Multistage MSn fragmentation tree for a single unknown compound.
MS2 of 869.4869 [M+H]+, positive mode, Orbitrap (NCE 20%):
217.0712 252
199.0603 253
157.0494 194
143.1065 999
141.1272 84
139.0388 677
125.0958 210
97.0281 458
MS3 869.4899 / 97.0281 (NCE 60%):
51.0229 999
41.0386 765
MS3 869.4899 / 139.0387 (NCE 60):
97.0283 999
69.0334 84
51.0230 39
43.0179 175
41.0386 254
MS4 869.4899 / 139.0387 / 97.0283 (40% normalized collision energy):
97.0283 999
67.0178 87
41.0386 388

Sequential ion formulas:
C45H73O16+, minus C40H68O14 gives C5H5O2+
C45H73O16+, minus C38H66O13 gives C7H7O3+, minus C2H2O gives C5H5O2+
{"formula": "C45H72O16", "class": "Steroids and steroid derivatives / Steroidal glycosides", "smiles": "C1(C(C)(C)O)CCC(C)(C2C(O)CC3(C)C4CC(OC5OC(CO)C(O)C(O)C5O)C5C(C)(C)C(OC6OCC(OC(C)=O)C(O)C6OC(C)=O)CCC56CC46CCC23C)O1", "name": "Isoastragaloside I", "main_genus": "Astragalus"}
